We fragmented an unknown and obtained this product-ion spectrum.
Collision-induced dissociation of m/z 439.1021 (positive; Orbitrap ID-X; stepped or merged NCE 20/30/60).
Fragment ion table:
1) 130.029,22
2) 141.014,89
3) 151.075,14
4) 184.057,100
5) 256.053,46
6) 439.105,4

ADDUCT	[M+H]+
FORMULA	C24H17ClF2N2O2
SMILES	Cc1cc(C23c4ccccc4C(=O)N2CCN3C(=O)c2ccc(F)c(F)c2)ccc1Cl
NAME	(R)-VU 6008667
